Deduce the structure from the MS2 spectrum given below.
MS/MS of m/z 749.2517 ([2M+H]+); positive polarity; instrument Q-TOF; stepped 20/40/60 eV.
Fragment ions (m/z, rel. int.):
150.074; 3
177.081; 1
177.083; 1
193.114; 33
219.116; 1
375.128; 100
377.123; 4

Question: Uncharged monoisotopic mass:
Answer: 374.1213
Question: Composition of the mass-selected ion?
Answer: C36H39F2N8O4S2+
Question: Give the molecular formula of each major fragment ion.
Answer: 375.128 C18H20FN4O2S+; 193.114 C11H14FN2+
Question: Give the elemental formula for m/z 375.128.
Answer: C18H20FN4O2S+
Question: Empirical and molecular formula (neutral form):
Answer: C18H19FN4O2S
Question: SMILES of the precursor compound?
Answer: O=S1(=O)NC(CN2CCN(c3ccc(F)cc3)CC2)=Nc2ccccc21
